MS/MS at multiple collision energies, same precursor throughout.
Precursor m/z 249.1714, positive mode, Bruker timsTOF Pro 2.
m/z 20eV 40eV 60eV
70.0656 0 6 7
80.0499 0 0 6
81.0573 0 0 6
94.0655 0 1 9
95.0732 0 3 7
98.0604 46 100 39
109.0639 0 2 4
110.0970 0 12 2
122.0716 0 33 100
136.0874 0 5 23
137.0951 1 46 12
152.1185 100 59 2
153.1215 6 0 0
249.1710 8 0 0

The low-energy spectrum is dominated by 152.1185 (C8H14N3+), the high-energy spectrum by 122.0716 (C6H8N3+).
1. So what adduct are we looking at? [M+H]+
2. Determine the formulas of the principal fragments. 152.1185 C8H14N3+, 136.0874 C7H10N3+, 122.0716 C6H8N3+, 98.0604 C5H8NO+
3. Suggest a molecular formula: C13H20N4O
4. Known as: 4-[(4-tert-butylpyrimidin-2-yl)amino]-1-methylpyrrolidin-2-one
5. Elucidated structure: CN1CC(Nc2nccc(C(C)(C)C)n2)CC1=O
